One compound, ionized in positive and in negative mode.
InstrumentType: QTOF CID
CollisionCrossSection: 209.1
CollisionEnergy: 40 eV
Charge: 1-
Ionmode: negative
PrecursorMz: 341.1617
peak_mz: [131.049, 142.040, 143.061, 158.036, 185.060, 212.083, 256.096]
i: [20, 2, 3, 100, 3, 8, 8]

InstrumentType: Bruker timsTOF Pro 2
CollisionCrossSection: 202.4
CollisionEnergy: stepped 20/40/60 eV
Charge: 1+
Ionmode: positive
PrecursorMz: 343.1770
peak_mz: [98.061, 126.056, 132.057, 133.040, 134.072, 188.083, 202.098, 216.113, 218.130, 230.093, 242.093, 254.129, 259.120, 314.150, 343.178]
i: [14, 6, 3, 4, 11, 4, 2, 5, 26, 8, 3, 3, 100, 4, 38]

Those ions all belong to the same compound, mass 342.1690 from 341.1617 as [M-H]-, 342.1697 from 343.1770 as [M+H]+.
So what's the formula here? C18H22N4O3. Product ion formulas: from the [M-H]- precursor, 212.083 C12H10N3O-; 158.036 C8H4N3O-; 143.061 C9H7N2-; 131.049 C9H7O-. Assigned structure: CC(C)(C)c1nc(-c2ccc(NC(=O)C3CCC(=O)NC3)cc2)no1.
